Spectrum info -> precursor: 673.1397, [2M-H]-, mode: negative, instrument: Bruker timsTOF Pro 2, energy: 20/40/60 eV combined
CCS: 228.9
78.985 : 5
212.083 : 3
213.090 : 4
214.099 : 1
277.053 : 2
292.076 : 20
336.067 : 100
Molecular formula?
C14H15N3O5S
Annotated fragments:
292.076 C13H14N3O3S-, 212.083 C12H10N3O-, 78.985 CH3O2S-
What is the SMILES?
CS(=O)(=O)c1nc(C(=O)N2CCCC2C(=O)O)c2ccccn12
